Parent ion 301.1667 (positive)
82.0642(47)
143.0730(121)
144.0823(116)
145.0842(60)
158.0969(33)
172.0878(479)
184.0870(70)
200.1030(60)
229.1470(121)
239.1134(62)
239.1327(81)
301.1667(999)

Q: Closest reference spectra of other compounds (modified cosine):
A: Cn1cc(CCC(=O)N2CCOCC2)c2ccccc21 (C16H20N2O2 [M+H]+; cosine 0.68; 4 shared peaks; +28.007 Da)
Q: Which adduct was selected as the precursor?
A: [M+H]+
Q: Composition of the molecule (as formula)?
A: C16H20N4O2
Q: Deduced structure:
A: COCC(=O)N1CCC(c2cc(-c3ccncc3)[nH]n2)CC1
Q: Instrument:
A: Bruker timsTOF Pro 2
Q: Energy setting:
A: 20/40/60 eV combined
Q: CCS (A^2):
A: 207.4
